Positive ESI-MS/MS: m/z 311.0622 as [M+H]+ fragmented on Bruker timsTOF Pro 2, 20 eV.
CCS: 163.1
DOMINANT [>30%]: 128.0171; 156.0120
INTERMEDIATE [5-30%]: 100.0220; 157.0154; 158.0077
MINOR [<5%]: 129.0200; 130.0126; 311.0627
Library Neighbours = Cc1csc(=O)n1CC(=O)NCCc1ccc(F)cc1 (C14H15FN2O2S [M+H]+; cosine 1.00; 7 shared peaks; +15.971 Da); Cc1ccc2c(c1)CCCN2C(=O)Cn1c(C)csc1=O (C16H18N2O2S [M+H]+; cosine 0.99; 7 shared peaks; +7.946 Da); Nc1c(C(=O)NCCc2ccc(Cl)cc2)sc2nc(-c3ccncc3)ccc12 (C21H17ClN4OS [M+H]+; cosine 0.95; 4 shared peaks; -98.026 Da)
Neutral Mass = 310.0543
Candidate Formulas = C7H6F4N8O2 (-0.2 ppm), C14H15ClN2O2S (+2.1 ppm), C10H13F6O2P (-2.6 ppm), C12H8F6N2O (+2.7 ppm), C14H12ClFN2O3 (+9.3 ppm); 84 CHNOPSFCl formulas within 10 ppm
Formula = C14H15ClN2O2S
Fragments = 156.0120 C6H6NO2S+, 128.0171 C5H6NOS+, 100.0220 C4H6NS+
Smiles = c1ccc(CCNC(=O)Cn2c(C)csc2=O)cc1Cl
